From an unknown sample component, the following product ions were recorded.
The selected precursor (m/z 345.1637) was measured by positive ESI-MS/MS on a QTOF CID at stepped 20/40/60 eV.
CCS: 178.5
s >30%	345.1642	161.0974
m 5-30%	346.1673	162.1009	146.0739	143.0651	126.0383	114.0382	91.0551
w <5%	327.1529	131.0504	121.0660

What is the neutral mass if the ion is [M+H]+? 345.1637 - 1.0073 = 344.1564 Da.
Searched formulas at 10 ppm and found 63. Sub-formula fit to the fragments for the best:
C16H25FN2O3S -1.7 ppm, 88%
C19H24N2O2S +1.7 ppm, 88%
C12H21FN8OS +6.2 ppm, 88%
Equal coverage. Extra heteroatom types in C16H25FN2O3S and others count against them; C19H24N2O2S stands (+1.7 ppm, RDBE 9).
What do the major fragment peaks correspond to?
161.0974 C11H13O+, loss of C8H12N2OS
146.0739 C10H10O+, loss of C9H15N2OS
143.0651 C6H11N2S+, loss of C13H14O2
126.0383 C6H8NS+, loss of C13H17NO2
114.0382 C5H8NS+, loss of C14H17NO2
We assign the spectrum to 2-(6-methoxy-1,2,3,4-tetrahydronaphthalen-1-yl)-N-[2-(2-methyl-1,3-thiazol-4-yl)ethyl]acetamide, formula C19H24N2O2S, SMILES c1(OC)ccc2c(c1)CCCC2CC(=O)NCCc1csc(C)n1.
